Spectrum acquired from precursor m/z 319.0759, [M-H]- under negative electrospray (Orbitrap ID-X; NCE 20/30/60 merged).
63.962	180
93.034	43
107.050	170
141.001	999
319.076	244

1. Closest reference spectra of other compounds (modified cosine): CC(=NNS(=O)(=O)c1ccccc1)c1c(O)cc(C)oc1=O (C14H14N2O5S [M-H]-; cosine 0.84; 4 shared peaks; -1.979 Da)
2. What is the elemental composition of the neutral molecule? C15H16N2O4S
3. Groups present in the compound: amide, sulfonamide, benzene ring
4. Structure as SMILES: O=C(COc1ccccc1C)NNS(=O)(=O)c1ccccc1
